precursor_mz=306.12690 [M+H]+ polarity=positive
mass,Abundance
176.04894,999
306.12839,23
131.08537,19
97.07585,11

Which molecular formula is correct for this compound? C15H19N3O2S
Give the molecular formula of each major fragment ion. 176.04894 C5H10N3O2S+
Enter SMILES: Cc1ccc2c(c1)CCC2NS(=O)(=O)c1c(C)cnn1C
Which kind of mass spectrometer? Orbitrap ID-X
Collision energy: 15% (normalized)
